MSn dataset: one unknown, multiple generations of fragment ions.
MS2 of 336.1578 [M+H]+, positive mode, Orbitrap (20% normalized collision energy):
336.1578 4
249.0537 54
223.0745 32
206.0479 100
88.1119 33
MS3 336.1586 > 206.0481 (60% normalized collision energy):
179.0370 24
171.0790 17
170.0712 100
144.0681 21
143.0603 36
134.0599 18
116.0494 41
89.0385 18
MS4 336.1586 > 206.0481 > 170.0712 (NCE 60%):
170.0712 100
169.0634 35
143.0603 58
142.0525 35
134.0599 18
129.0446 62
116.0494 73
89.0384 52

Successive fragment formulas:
C16H23ClN5O+ -(C6H14N2O)-> C10H9ClN3+ -(ClH)-> C10H8N3+
Suggest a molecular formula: C16H22ClN5O. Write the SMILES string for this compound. Cc1ccc(CNC(=O)NCC(C)(C)C)c(-n2cc(Cl)cn2)n1.
